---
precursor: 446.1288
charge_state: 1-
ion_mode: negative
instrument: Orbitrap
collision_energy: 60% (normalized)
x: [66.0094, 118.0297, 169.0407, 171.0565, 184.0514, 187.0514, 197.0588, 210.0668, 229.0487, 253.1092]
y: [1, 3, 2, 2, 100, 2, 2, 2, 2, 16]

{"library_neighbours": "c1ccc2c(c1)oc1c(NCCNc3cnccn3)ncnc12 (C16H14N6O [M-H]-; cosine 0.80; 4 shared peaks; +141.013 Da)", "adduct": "[M-H]-", "formula": "C23H21N5O3S", "fragments": "253.1092 C14H13N4O-, 184.0514 C10H6N3O-", "class": "Organoheterocyclic compounds > Diazinanes > Piperazines", "smiles": "S=C(NCc1ccc2c(c1)OCO2)N1CCN(c2ncnc3c2oc2ccccc23)CC1", "name": "Amuvatinib"}
